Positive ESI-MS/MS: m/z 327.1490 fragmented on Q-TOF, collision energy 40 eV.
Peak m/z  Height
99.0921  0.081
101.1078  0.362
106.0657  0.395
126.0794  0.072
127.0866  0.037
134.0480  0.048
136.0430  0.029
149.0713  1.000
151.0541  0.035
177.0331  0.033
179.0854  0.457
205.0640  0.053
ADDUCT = [M+H]+
FORMULA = C14H22N4O3S
SMILES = CC(NC(=O)N1CCCN(S(C)(=O)=O)CC1)c1cccnc1
